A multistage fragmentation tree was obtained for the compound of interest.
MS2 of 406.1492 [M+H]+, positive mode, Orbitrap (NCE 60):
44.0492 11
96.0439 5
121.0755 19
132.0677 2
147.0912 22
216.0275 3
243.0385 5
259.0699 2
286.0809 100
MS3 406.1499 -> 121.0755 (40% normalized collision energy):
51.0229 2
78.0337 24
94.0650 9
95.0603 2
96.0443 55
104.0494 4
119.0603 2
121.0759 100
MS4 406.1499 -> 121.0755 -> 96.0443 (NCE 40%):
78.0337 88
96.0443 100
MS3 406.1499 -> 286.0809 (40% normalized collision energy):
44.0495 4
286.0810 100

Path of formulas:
C22H21FN5S+ -(C15H12FN3S)-> C7H9N2+
C22H21FN5S+ -(C7H8N2)-> C15H13FN3S+
Composition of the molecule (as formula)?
C22H20FN5S
Q: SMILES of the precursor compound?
Cc1sc2ncnc(N3CCN(c4ccccn4)CC3)c2c1-c1ccc(F)cc1
